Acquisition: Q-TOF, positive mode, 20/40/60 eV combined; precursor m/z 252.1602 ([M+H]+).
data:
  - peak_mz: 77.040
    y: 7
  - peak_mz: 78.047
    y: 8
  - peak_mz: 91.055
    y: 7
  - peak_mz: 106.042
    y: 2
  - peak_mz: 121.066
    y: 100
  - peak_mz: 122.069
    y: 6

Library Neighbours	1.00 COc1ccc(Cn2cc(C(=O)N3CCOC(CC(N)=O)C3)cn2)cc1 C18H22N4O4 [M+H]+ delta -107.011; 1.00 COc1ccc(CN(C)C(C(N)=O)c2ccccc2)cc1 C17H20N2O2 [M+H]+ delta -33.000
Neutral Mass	251.1521
Candidate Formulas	C14H21NO3 (+3.1 ppm), C12H23F2NS (+4.0 ppm), C8H22N5O2P (+7.2 ppm); 8 CHNOPSFCl formulas within 10 ppm
Formula	C14H21NO3
Precursor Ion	C14H22NO3+
Fragments	121.066 C8H9O+, 91.055 C7H7+, 78.047 C6H6+, 77.040 C6H5+
Smiles	COc1ccc(CNCC2(O)CCOCC2)cc1
Name	4-({[(4-methoxyphenyl)methyl]amino}methyl)oxan-4-ol
